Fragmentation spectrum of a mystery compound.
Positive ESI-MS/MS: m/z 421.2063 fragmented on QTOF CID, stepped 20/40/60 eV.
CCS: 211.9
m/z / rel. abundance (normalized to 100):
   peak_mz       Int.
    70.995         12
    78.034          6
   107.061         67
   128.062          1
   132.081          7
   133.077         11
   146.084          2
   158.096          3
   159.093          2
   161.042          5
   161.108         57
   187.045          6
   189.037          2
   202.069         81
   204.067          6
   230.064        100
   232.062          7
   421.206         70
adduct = [M+H]+
formula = C24H28N4OS
smiles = Cc1ccc(-c2nc(C)c(C(=O)N(C)C3CCN(c4ccccn4)CC3)s2)c(C)c1
name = 2-(2,4-dimethylphenyl)-N,4-dimethyl-N-[1-(pyridin-2-yl)piperidin-4-yl]-1,3-thiazole-5-carboxamide
